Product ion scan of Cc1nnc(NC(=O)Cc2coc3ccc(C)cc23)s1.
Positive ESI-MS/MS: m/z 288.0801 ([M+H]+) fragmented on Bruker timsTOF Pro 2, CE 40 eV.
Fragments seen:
-----
75.003 : 0.07
99.002 : 0.18 "C3H3N2S+"
100.981 : 0.06
115.055 : 0.10 "C9H7+"
116.029 : 0.52 "C3H6N3S+"
117.070 : 0.12 "C9H9+"
134.061 : 0.07
142.008 : 1.00 "C4H4N3OS+"
145.066 : 0.73 "C10H9O+"
160.040 : 0.08
162.056 : 0.09
202.087 : 0.06
-----
